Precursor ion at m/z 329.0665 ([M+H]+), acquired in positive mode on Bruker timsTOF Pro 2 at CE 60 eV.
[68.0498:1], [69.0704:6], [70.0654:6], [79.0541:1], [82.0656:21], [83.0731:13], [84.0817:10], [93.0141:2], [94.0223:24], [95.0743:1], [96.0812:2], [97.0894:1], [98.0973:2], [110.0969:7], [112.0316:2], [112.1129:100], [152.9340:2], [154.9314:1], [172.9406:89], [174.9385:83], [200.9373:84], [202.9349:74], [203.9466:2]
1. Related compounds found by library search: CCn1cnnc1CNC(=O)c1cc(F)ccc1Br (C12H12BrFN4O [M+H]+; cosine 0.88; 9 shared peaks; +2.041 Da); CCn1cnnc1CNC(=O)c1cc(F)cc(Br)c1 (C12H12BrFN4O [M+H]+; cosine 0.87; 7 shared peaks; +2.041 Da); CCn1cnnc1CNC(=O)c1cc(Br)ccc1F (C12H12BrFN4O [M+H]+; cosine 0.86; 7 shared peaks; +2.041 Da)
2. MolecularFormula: C14H18BrFN2O
3. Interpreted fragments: 200.9373 C7H3BrFO+, 172.9406 C6H3BrF+, 112.1129 C7H14N+, 110.0969 C7H12N+, 94.0223 C6H3F+, 84.0817 C5H10N+, 83.0731 C5H9N+, 82.0656 C5H8N+
4. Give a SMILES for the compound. CN1CCC(CNC(=O)c2cc(F)ccc2Br)CC1
5. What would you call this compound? 2-bromo-5-fluoro-N-[(1-methylpiperidin-4-yl)methyl]benzamide
